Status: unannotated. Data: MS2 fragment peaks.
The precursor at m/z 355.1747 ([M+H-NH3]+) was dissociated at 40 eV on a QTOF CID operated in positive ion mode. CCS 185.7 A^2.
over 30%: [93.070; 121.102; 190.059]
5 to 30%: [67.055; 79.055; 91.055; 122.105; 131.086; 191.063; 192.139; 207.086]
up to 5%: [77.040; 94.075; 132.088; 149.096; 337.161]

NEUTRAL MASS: 371.1933
PRECURSOR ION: C17H22F3N4O+
FORMULA: C17H24F3N5O
SMILES: NC1C2CCCC1CC(C(=O)NCCNc1nccc(C(F)(F)F)n1)C2
